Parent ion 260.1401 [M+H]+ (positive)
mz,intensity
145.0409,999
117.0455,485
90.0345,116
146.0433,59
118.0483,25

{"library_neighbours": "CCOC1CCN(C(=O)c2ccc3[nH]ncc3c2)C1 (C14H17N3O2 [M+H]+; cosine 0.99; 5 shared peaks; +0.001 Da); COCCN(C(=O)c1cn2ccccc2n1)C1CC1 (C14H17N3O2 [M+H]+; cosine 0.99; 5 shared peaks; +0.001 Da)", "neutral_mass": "259.1321", "candidate_formulas": "C11H18FN3O3 (-1.5 ppm), C6H19ClFN7O (+1.8 ppm), C14H17N3O2 (+2.9 ppm); 12 CHNOPSFCl formulas within 10 ppm", "formula": "C14H17N3O2", "fragments": "145.0409 C8H5N2O+; 117.0455 C7H5N2+", "groups": "amide; alcohol; benzene ring; pyrrolidine; pyrazole", "smiles": "CCC1(O)CCN(C(=O)c2ccc3[nH]ncc3c2)C1", "name": "3-ethyl-1-(1H-indazole-5-carbonyl)pyrrolidin-3-ol", "instrument": "Bruker timsTOF Pro 2", "collision_energy": "40 eV", "ccs": "161.3"}
